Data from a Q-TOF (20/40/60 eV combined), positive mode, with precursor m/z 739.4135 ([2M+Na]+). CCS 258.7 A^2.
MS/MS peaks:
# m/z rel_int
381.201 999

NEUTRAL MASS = 358.2117
FORMULA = C18H26N6O2
PRECURSOR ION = C36H52N12NaO4+
FRAGMENTS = 381.201 C18H26N6NaO2+
